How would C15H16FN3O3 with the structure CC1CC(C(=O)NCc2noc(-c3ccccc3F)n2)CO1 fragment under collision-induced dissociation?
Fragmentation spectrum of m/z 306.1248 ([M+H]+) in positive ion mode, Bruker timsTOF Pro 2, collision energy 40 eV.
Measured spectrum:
above 30% of base peak: 83.0498, 85.0653, 123.0247. 5-30%: 67.0550, 95.0295, 95.0500, 113.0604, 147.0480, 177.0464. below 5%: 65.0394, 122.0402, 194.0723.
